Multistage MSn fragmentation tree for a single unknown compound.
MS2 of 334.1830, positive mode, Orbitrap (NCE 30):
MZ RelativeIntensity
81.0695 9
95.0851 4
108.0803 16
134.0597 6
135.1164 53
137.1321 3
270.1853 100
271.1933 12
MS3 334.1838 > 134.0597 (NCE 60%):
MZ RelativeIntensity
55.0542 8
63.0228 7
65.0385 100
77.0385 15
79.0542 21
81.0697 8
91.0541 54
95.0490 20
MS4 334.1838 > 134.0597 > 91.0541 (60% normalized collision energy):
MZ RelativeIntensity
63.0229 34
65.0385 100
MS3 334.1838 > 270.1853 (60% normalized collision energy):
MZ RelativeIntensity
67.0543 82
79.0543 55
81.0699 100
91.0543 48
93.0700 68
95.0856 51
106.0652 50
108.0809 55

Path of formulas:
C19H28NO2S+ -(C11H20OS)-> C8H8NO+ -(CHNO)-> C7H7+
C19H28NO2S+ -(CH4OS)-> C18H24NO+
- What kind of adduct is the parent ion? [M+H]+
- Which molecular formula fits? C19H27NO2S
- Which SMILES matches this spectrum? C12CCCCC1CCC(C(=O)Nc1cccc(C[S+](C)[O-])c1)C2
